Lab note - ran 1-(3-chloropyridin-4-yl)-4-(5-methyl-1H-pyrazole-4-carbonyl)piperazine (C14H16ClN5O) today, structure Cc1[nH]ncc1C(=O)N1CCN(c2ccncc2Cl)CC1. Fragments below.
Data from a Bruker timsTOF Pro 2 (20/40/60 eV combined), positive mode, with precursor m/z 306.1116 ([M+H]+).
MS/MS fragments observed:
-----
109.0405;999
127.0193;91
129.0222;71
155.0380;116
178.0986;468
198.0798;140
306.1117;820
-----
